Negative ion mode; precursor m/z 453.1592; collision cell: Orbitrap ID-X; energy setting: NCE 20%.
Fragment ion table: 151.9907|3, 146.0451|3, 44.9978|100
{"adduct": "[M+HCOO]-", "formula": "C24H25ClN2O2", "groups": "alcohol, secondary amine, nitrile, benzene ring, aryl chloride", "smiles": "CC(C)(Cc1ccc2ccccc2c1)NCC(O)COc1cccc(Cl)c1C#N"}
